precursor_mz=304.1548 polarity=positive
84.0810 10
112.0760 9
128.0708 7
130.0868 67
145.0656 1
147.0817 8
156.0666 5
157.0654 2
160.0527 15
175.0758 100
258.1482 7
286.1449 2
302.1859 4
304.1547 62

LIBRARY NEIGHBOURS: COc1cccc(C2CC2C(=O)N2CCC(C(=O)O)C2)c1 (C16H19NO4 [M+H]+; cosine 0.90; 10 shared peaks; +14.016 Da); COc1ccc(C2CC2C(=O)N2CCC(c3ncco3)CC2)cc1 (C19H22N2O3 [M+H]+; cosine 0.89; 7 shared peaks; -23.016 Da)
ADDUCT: [M+H]+
FORMULA: C17H21NO4
SMILES: COc1cccc(C2CC2C(=O)N2CCC(C)(C(=O)O)C2)c1
INSTRUMENT: Bruker timsTOF Pro 2
COLLISION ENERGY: 20 eV
CCS: 175.3
